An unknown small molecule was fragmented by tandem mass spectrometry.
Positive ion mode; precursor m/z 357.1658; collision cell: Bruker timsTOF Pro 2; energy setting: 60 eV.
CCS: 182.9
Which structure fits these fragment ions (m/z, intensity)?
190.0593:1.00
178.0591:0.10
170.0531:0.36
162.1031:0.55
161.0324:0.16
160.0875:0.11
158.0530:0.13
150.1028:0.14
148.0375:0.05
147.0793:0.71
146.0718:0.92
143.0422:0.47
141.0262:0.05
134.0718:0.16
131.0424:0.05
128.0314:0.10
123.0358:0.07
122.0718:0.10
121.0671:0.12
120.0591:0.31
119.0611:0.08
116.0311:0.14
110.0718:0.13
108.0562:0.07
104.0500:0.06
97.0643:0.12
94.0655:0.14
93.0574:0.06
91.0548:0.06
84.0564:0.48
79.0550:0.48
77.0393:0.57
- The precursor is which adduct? [M+H]+
- What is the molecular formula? C15H19F3N6O
- Proposed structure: Cn1cnnc1C1CC(O)C(CNc2nc(C)cc(C(F)(F)F)n2)C1
